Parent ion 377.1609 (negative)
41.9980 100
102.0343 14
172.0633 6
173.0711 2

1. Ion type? [M-H]-
2. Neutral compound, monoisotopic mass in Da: 378.1692
3. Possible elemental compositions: C12H28ClFN4O6 (+0.1 ppm), C16H22F4N4O2 (+0.8 ppm), C11H20F2N10O3 (-1.6 ppm), C21H22N4O3 (-2.7 ppm), C19H21F3N4O (+3.8 ppm); 46 CHNOPSFCl formulas within 5 ppm
4. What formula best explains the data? C21H22N4O3
5. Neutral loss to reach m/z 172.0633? C11H13N2O2
6. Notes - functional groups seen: amide; methoxy; nitrile; benzene ring; pyridine
7. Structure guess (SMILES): CCOc1ncc(C)c2c1C(c1ccc(C#N)cc1OC)C(C(N)=O)=C(C)N2
8. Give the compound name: Finerenone
9. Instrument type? Orbitrap ID-X
10. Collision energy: 60% (normalized)
